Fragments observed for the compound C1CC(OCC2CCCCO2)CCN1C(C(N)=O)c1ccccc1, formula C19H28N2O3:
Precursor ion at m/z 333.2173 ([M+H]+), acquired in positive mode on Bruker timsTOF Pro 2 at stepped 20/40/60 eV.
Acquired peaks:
# dominant, over 30%
106.0657 [C7H8N+], 217.1342 [C13H17N2O+], 333.2183 [C19H29N2O3+]
# intermediate, 5 to 30%
79.0550 [C6H7+], 84.0815 [C5H10N+], 91.0549 [C7H7+], 131.0860 [C10H11+], 134.0606 [C8H8NO+], 160.1127 [C11H14N+], 172.1125 [C12H14N+], 288.1966 [C18H26NO2+]
# minor, up to 5%
77.0393 [C6H5+], 81.0707 [C6H9+], 118.0659 [C8H8N+], 157.0766 [C10H9N2+], 163.0871 [C9H11N2O+]
